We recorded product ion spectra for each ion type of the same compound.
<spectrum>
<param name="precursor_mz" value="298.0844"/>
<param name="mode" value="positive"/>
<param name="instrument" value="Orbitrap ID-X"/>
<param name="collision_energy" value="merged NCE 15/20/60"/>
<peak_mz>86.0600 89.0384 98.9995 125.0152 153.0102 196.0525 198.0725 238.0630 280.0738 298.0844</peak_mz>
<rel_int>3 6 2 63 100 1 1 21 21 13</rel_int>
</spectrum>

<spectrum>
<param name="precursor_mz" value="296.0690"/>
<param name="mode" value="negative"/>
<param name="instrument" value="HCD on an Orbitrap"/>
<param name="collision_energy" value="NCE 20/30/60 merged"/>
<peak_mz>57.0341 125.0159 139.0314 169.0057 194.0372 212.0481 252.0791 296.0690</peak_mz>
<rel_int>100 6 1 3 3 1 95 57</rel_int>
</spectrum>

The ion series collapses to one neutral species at 297.0771 from 298.0844 as [M+H]+, 297.0763 from 296.0690 as [M-H]-.
{"formula": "C14H16ClNO4", "fragments": "from the [M-H]- precursor, 252.0791 C13H15ClNO2-, 125.0159 C7H6Cl-, 57.0341 C3H5O-", "smiles": "c1(C(=O)N2CCOCC2CC(=O)O)cccc(C)c1Cl"}
